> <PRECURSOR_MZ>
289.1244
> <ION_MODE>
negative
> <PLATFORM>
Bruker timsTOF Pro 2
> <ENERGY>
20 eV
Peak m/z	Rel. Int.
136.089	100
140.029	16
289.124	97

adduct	[M-H]-
formula	C13H18N6S
precursor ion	C13H17N6S-
smiles	Nc1cc(C2CCN(c3nc(C4CC4)ns3)CC2)n[nH]1
